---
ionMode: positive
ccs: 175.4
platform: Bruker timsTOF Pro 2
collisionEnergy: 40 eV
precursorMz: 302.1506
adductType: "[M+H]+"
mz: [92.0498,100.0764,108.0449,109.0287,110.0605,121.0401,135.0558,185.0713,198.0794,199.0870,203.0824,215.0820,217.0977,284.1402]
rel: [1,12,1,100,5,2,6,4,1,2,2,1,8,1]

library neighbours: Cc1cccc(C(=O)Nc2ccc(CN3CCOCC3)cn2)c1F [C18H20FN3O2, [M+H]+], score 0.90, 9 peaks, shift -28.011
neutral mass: 301.1426
formula: C16H19N3O3
fragments: 217.0977 C12H13N2O2+, 185.0713 C11H9N2O+, 135.0558 C7H7N2O+, 109.0287 C6H5O2+, 100.0764 C5H10NO+
smiles: Cc1ccoc1C(=O)Nc1ccc(CN2CCOCC2)cn1
name: 3-methyl-N-{5-[(morpholin-4-yl)methyl]pyridin-2-yl}furan-2-carboxamide
